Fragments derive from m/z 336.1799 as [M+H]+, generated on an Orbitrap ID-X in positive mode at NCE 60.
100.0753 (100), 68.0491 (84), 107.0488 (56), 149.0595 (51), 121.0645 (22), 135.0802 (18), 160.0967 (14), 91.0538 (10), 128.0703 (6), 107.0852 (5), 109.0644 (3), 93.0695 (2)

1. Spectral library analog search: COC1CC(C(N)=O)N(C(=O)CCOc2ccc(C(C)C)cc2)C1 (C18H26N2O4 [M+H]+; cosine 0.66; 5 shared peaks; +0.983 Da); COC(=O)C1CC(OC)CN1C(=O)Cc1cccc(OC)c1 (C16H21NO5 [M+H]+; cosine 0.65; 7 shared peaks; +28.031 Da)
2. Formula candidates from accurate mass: C13H26ClN5O3 (+0.6 ppm), C18H25NO5 (-1.9 ppm), C19H26FNOS (+2.1 ppm), C9H24F3N7OS (+3.3 ppm); 11 CHNOPSFCl formulas within 5 ppm
3. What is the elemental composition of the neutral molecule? C18H25NO5
4. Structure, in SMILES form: CCOc1ccccc1CCC(=O)N1CC(OC)CC1C(=O)OC
